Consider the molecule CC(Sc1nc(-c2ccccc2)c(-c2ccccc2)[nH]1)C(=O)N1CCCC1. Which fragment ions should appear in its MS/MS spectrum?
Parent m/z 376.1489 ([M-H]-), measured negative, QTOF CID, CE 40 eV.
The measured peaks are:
major [over 30%]: 249.0495 [C15H9N2S-], 250.0569 [C15H10N2S-]
moderate [5 to 30%]: 277.0800 [C17H13N2S-]
minor [up to 5%]: 147.0142, 217.0790, 219.0925 [C15H11N2-], 305.0770 [C18H13N2OS-]
CCS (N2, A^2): 197.0
